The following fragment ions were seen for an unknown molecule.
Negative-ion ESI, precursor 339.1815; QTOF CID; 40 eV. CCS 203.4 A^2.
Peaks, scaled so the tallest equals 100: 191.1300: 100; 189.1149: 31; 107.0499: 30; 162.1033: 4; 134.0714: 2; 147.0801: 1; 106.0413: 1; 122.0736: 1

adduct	[M-H]-
precursor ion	C19H23N4O2-
formula	C19H24N4O2
rdbe	10
smiles	Cc1ccccc1OCC(=O)N1CCC(c2n[nH]c(C3CC3)n2)CC1
name	1-[4-(5-cyclopropyl-1H-1,2,4-triazol-3-yl)piperidin-1-yl]-2-(2-methylphenoxy)ethan-1-one
